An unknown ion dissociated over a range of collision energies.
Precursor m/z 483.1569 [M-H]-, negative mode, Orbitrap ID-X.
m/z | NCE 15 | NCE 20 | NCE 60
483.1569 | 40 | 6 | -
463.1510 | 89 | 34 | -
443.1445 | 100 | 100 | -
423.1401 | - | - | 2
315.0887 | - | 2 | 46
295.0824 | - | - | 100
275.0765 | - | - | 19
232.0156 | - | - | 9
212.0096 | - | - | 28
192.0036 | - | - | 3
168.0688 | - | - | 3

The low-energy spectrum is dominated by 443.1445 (C24H20FN6S-), the high-energy spectrum by 295.0824 (C13H13F2N4S-).
Identify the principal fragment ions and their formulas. 463.1510 C24H21F2N6S-, 443.1445 C24H20FN6S-, 315.0887 C13H14F3N4S-, 295.0824 C13H13F2N4S-, 275.0765 C13H12FN4S-, 212.0096 C8H4F2N3S-. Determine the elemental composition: C24H23F3N6S. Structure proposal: s1c(CC(F)(F)F)cc2c(NC3CCN(Cc4ccc5[nH]c(C#N)cc5c4C)CC3)ncnc12.
